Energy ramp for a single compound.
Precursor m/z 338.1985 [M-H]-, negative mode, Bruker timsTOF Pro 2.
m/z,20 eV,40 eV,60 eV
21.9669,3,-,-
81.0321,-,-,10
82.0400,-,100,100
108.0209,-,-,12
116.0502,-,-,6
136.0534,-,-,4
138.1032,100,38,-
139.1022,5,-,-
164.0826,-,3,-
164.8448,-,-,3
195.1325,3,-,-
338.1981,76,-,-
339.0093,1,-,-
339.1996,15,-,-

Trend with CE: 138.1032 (C7H12N3-) dominant early, 82.0400 (C3H4N3-) dominant late.
{"fragments": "138.1032 C7H12N3-, 108.0209 C4H2N3O-, 82.0400 C3H4N3-", "formula": "C19H25N5O", "smiles": "CCC(C)n1nccc1NC(=O)C(C)N(C)Cc1ccc(C#N)cc1"}
